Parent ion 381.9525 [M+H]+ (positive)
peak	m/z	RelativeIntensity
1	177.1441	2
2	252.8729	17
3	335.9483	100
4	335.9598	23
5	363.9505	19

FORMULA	C12H13BrClNO4S
PRECURSOR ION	C12H14BrClNO4S+
NAME	1-(2-bromo-5-chlorobenzenesulfonyl)piperidine-3-carboxylic acid
SMILES	O=C(O)C1CCCN(S(=O)(=O)c2cc(Cl)ccc2Br)C1
INSTRUMENT	Bruker timsTOF Pro 2
COLLISION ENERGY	20 eV
CCS	165.4
